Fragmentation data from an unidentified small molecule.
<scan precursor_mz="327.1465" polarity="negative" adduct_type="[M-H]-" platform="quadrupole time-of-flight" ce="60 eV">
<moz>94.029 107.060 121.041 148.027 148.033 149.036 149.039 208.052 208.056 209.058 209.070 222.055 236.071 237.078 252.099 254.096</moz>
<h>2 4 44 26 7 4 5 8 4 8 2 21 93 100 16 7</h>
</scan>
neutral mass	328.1535
precursor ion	C17H19N4O3-
formula	C17H20N4O3
rdbe	10
smiles	COc1ccc(NC(C)=O)c(NC(=O)c2ccc(N(C)C)nc2)c1
